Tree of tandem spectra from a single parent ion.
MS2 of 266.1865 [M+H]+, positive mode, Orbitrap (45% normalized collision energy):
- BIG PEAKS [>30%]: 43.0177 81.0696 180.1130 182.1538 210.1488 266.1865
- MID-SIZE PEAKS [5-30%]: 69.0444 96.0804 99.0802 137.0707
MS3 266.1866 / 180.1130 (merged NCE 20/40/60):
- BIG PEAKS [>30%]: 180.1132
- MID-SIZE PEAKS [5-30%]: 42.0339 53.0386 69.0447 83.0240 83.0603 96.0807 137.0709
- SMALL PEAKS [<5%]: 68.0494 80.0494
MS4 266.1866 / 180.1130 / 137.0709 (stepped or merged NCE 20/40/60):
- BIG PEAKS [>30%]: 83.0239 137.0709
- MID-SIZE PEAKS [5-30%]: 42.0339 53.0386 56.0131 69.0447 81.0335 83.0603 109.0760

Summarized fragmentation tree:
C14H24N3O2+, minus C5H10O gives C9H14N3O+, minus C2H5N gives C7H9N2O+
{"formula": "C14H23N3O2", "smiles": "Cc1noc(C2CCN(CC3CCCCO3)CC2)n1"}
